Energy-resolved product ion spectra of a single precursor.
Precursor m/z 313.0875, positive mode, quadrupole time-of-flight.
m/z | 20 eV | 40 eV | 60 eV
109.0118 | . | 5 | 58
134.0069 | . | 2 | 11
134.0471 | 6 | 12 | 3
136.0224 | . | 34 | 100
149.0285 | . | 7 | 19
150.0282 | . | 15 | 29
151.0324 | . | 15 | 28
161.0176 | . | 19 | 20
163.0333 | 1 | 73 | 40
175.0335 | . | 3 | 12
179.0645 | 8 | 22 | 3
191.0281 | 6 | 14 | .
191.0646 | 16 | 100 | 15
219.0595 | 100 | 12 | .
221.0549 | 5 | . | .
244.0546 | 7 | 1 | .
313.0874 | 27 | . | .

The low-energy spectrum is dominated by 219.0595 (C11H11N2OS+), the high-energy spectrum by 136.0224 (C7H6NS+).
Which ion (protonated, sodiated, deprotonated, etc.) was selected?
[M+H]+
For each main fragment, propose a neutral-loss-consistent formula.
219.0595 C11H11N2OS+, 191.0646 C10H11N2S+, 191.0281 C9H7N2OS+, 179.0645 C9H11N2S+, 175.0335 C9H7N2S+, 163.0333 C8H7N2S+, 161.0176 C8H5N2S+, 151.0324 C7H7N2S+
Formula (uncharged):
C14H12N6OS
Propose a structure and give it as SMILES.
CCN(C(=O)Cn1cnc(C#N)n1)c1nc2ccccc2s1
